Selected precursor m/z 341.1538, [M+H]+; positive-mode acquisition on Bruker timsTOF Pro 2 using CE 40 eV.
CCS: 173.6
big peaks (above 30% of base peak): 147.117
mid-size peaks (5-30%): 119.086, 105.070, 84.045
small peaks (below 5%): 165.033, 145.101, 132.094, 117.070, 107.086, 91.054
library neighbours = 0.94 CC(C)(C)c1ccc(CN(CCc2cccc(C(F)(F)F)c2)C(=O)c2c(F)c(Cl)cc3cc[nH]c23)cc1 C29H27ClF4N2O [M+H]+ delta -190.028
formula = C16H24N2O4S
groups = amide; sulfonamide; benzene ring; morpholine
smiles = Cc1c(C)c(C)c(S(=O)(=O)N2CCOC(C(N)=O)C2)c(C)c1C
name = 4-(2,3,4,5,6-pentamethylbenzenesulfonyl)morpholine-2-carboxamide
